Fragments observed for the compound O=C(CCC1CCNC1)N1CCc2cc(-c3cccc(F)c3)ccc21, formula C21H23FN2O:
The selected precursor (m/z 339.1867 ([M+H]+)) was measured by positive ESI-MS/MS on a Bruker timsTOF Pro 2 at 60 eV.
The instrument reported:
67.0426:5 80.0503:7 82.0659:100 126.0922:5 165.0706:3 177.0701:2 194.0971:3 196.0692:4 197.0764:3 198.0727:7 199.0795:8 211.0801:2 212.0876:8 214.1031:9 222.0719:3
